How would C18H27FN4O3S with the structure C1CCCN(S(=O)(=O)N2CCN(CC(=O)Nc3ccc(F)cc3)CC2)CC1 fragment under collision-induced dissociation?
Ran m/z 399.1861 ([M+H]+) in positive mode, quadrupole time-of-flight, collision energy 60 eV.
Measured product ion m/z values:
strong (>30%): 97.076 [C5H9N2+] 99.092 [C5H11N2+]
medium (5-30%): 70.065 [C4H8N+] 72.080 [C4H10N+] 83.060 [C4H7N2+] 84.068 [C4H8N2+] 85.076 [C4H9N2+] 98.096 [C6H12N+] 112.112 122.040 [C7H5FN+] 124.056 [C7H7FN+] 138.072 150.035 [C8H5FNO+] 163.054 193.078 [C10H10FN2O+]
weak (<5%): 82.052 [C4H6N2+] 112.057 [C6H7FN+] 136.056 [C8H7FN+] 165.050
